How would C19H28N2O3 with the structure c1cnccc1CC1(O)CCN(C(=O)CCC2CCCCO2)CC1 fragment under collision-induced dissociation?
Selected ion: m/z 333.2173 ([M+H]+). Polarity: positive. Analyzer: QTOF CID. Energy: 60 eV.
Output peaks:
high (above 30% of base peak): [94.066 [C6H8N+]	132.080 [C9H10N+]	146.097 [C10H12N+]]
mid (5-30%): [77.039 [C6H5+]	79.054 [C6H7+]	81.070 [C6H9+]	85.028 [C4H5O2+]	92.050 [C6H6N+]	93.058 [C6H7N+]	93.070 [C7H9+]	95.086 [C7H11+]	97.065 [C6H9O+]	106.066 [C7H8N+]	117.057 [C8H7N+]	118.065 [C8H8N+]	130.066 [C9H8N+]	131.072	134.096 [C9H12N+]	144.081 [C10H10N+]	175.124 [C11H15N2+]]
